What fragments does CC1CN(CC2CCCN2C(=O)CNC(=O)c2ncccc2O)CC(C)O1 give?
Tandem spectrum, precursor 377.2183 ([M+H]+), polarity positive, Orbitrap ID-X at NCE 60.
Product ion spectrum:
**STRONG (> 30 %)** 84.080 [C5H10N+]	112.075 [C6H10NO+]	140.034	141.102 [C7H13N2O+]	151.050 [C7H7N2O2+]	167.081 [C8H11N2O2+]
**MEDIUM (5–30 %)** 96.044 [C5H6NO+]	96.080 [C6H10N+]	112.039 [C5H6NO2+]	244.108 [C13H14N3O2+]	262.118 [C13H16N3O3+]
